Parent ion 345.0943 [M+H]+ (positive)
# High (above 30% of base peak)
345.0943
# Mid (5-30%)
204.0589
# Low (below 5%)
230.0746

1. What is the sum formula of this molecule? C15H16N6S2
2. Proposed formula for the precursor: C15H17N6S2+
3. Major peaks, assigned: 204.0589 C10H10N3S+
4. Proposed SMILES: Cc1nnc(N2CCN(c3ccc(-c4cccs4)nn3)CC2)s1
5. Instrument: Orbitrap ID-X
6. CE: NCE 15
